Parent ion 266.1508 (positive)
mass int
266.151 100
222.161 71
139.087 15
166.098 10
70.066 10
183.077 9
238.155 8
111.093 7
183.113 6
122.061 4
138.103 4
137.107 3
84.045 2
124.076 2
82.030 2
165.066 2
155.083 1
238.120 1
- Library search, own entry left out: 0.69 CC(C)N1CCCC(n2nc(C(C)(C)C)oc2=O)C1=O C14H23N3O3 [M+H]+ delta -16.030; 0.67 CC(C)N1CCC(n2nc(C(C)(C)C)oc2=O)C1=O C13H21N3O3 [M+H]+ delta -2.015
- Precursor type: [M+H]+
- Mass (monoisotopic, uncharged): 265.1426
- Top-ranked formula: C13H19N3O3
- Indicative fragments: 70.066 = pyrrolinium (proline/pyrrolidine immonium)
- Name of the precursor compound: 5-tert-butyl-3-(1-cyclopropyl-2-oxopyrrolidin-3-yl)-2,3-dihydro-1,3,4-oxadiazol-2-one
- Give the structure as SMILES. CC(C)(C)c1nn(C2CCN(C3CC3)C2=O)c(=O)o1
- Instrument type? Bruker timsTOF Pro 2
- Which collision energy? 20 eV
